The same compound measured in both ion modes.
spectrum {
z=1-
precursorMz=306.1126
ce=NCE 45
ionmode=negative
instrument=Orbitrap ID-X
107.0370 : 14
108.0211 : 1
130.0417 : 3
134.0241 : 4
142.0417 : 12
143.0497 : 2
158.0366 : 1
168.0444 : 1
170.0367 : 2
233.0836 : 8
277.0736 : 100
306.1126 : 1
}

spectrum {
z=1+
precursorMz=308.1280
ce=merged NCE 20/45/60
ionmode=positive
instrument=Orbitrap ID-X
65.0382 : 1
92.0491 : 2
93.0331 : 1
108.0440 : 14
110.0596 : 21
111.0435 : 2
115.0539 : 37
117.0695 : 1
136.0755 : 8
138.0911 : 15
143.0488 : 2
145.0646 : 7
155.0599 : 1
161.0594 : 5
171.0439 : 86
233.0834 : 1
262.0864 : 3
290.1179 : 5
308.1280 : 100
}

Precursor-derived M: 307.1199 from 306.1126 as [M-H]-, 307.1207 from 308.1280 as [M+H]+.
What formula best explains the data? C19H17NO3
Exercise: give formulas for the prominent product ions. from the [M-H]- precursor, 277.0736 C17H11NO3-, 233.0836 C16H11NO-, 142.0417 C10H6O-, 134.0241 C7H4NO2-, 107.0370 C6H5NO-
Top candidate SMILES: CCOc1ccc(NC(=O)c2cc3ccccc3cc2O)cc1
